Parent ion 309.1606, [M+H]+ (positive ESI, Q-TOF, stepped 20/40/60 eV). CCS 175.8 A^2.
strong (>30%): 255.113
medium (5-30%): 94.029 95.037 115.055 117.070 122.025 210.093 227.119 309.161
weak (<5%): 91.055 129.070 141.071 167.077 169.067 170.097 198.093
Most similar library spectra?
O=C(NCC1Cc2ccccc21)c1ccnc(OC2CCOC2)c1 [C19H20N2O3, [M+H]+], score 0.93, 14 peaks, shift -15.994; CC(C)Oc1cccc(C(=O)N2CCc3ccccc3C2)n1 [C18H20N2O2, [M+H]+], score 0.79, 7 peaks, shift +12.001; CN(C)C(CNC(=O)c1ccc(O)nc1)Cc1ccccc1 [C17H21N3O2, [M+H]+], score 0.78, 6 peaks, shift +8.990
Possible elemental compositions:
C17H25O3P (-2.6 ppm), C19H20N2O2 (+2.7 ppm), C18H25ClO2 (-3.2 ppm); 26 CHNOPSFCl formulas within 10 ppm
Identify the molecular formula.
C19H20N2O2
What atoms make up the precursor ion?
C19H21N2O2+
Major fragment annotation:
255.113 C15H15N2O2+; 122.025 C6H4NO2+; 117.070 C9H9+; 95.037 C5H5NO+; 94.029 C5H4NO+
Any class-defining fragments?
91.055 = benzyl/tropylium
Assigned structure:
O=C(NCC1Cc2ccccc21)c1ccnc(OC2CCC2)c1
